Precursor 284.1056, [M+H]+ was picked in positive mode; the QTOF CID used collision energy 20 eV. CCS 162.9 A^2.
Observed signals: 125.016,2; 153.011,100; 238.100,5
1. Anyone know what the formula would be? C14H18ClNO3
2. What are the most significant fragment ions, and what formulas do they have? 238.100 C13H17ClNO+, 153.011 C8H6ClO+
3. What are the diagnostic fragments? 125.016 = chlorobenzyl
4. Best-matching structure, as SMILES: Cc1cccc(C(=O)NC(CC(C)C)C(=O)O)c1Cl
